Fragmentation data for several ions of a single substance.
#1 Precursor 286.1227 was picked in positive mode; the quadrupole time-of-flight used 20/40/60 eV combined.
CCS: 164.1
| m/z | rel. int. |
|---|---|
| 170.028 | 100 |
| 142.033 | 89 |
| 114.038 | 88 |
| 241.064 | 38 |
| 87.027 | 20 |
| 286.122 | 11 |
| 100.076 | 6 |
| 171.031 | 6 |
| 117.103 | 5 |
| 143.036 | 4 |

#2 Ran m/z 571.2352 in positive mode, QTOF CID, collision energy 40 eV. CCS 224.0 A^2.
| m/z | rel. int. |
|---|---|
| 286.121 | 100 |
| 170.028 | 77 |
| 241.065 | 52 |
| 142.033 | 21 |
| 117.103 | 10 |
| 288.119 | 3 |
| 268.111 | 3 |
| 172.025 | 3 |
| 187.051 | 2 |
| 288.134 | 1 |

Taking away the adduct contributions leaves 285.1154 from 286.1227 as [M+H]+, 285.1140 from 571.2352 as [2M+H]+.
Which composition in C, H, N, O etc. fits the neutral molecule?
C12H19N3O3S
Determine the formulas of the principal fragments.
from the [2M+H]+ precursor, 286.121 C12H20N3O3S+; 268.111 C12H18N3O2S+; 170.028 C7H8NO2S+; 142.033 C6H8NOS+; 117.103 C5H13N2O+
Which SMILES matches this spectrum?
Cc1sc(=O)n(CC(=O)NCCC(=O)N(C)C)c1C
What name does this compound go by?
3-[2-(4,5-dimethyl-2-oxo-2,3-dihydro-1,3-thiazol-3-yl)acetamido]-N,N-dimethylpropanamide
